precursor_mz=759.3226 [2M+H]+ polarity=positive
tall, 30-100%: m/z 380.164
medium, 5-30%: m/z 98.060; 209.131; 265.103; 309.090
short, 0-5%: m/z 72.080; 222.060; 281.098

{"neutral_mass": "379.1566", "formula": "C18H25N3O4S", "fragments": "380.164 C18H26N3O4S+; 309.090 C14H17N2O4S+; 98.060 C5H8NO+", "groups": "amide, sulfone, urea, benzene ring, piperidine, pyrrolidine", "smiles": "CS(=O)(=O)c1cccc(NC(=O)C2CCN(C(=O)N3CCCC3)CC2)c1", "instrument": "Bruker timsTOF Pro 2", "collision_energy": "40 eV", "ccs": "258.9"}
